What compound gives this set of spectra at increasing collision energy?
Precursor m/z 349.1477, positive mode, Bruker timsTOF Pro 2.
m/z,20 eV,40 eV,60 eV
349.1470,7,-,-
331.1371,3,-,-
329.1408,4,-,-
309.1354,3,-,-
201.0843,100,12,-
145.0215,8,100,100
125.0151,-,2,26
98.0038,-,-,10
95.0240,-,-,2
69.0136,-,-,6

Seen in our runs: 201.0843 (C9H11F2N2O+) tops the low-energy scan, 145.0215 (C5H3F2N2O+) tops the high-energy scan.
Question: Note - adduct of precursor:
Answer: [M+H]+
Question: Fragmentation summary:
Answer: 201.0843 C9H11F2N2O+; 145.0215 C5H3F2N2O+; 125.0151 C5H2FN2O+
Question: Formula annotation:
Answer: C17H18F2N4O2
Question: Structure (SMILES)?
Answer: CC(C)Cn1ncc(C(=O)Nc2cccc3c2C(=O)NC3)c1C(F)F
